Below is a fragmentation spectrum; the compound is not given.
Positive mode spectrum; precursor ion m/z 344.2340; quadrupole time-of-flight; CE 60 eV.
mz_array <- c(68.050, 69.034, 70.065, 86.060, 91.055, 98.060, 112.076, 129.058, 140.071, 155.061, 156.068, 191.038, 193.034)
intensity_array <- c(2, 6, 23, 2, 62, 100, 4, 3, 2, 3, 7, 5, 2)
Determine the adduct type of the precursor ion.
[M+H]+
Monoisotopic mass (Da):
343.2260
Precursor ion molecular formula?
C20H30N3O2+
Formula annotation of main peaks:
98.060 C5H8NO+; 91.055 C7H7+; 70.065 C4H8N+
Annotation, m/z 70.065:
C4H8N+
Neutral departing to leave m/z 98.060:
C15H22N2O
Notable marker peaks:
91.055 = benzyl/tropylium; 70.065 = pyrrolinium (proline/pyrrolidine immonium)
Proposed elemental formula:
C20H29N3O2
Number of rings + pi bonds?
8
Predicted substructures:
amide; lactam; tertiary amine; benzene ring
SMILES:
C1CN(Cc2ccccc2)CC(C)N(C(=O)CCN2CCCC2=O)C1
Which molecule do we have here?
1-[3-(4-benzyl-2-methyl-1,4-diazepan-1-yl)-3-oxopropyl]pyrrolidin-2-one
